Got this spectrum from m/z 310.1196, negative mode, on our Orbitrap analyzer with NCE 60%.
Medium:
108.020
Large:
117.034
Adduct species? [M-H]-
Suggest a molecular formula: C17H17N3O3
Top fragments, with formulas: 117.034 C8H5O-; 108.020 C4H2N3O-
Q: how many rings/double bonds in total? 11
Enter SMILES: O=C(Nc1cnn(C2CCOCC2)c1)c1cc2ccccc2o1
